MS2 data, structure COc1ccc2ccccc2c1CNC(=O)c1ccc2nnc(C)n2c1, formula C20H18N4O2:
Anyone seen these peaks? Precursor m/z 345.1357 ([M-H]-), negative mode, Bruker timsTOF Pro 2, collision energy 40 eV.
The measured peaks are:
strong (>30%): 132.057
medium (5-30%): 91.031 152.051 168.046 170.061 313.110
weak (<5%): 92.038 127.055 161.059 270.103 330.112
Ion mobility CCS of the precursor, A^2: 188.2
